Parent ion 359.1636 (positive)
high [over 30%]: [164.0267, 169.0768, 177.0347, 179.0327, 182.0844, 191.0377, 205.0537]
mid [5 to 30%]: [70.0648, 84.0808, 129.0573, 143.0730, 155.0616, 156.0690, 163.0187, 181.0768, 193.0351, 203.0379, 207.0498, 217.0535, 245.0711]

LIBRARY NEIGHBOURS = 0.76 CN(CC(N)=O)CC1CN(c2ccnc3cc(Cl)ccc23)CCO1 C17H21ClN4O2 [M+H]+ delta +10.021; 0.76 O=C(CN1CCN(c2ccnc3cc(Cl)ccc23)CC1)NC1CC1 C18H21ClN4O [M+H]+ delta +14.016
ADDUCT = [M+H]+
CANDIDATE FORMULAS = C19H23ClN4O (+0.8 ppm), C11H27ClN6O3S (+2.6 ppm), C9H24ClFN10S (-4.3 ppm), C12H17F3N10 (-7.4 ppm), C16H27ClN4OS (-8.6 ppm); 74 CHNOPSFCl formulas within 10 ppm
FORMULA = C19H23ClN4O
RDBE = 10
SMILES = O=C(CN1CCN(c2ccnc3cc(Cl)ccc23)CC1)N1CCCC1
INSTRUMENT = Bruker timsTOF Pro 2
COLLISION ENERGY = 60 eV
CCS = 191.3
